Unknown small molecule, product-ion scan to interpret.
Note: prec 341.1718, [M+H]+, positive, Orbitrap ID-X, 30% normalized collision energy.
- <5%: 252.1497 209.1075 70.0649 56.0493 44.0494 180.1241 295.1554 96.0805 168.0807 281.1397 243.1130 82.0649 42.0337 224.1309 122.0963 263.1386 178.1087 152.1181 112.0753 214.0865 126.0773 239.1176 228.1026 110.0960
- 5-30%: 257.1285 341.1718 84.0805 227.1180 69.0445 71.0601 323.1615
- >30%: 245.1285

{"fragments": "323.1615 C17H19N6O+, 257.1285 C15H17N2O2+, 245.1285 C14H17N2O2+, 227.1180 C14H15N2O+, 209.1075 C14H13N2+, 84.0805 C5H10N+, 70.0649 C4H8N+, 56.0493 C3H6N+", "neutral_losses": "H2O (water) to 323.1615", "formula": "C17H20N6O2", "rdbe": "11", "smiles": "Cn1nnc(CN2CCC(c3c[nH]c4ccc(C(=O)O)cc34)CC2)n1"}
